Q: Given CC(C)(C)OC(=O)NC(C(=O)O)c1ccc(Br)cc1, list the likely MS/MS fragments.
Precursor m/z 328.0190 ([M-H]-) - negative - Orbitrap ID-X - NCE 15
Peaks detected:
41.998 22 CNO-
57.993 5 CNO2-
78.918 100 Br-
111.916 3
179.945 5 C7H3BrN-
181.960 17 C7H5BrN-
209.955 85 C8H5BrNO-
241.945 14 C8H5BrNO3-
253.945 5 C9H5BrNO3-
284.028 40 C12H15BrNO2-
328.018 3 C13H15BrNO4-
